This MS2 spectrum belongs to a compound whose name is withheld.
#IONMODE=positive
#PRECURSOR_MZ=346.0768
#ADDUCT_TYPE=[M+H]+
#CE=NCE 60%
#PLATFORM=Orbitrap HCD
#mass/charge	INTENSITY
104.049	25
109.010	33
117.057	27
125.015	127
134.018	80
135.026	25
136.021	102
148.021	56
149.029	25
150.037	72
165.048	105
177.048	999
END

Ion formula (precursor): C17H17ClN3OS+
Determine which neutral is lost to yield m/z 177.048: C8H8ClNO
Provide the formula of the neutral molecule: C17H16ClN3OS
Which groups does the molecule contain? amide, benzene ring, thiophene, pyrazole, aryl chloride
What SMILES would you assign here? C(=O)(Cc1ccccc1Cl)NCc1cc(-c2cccs2)nn1C
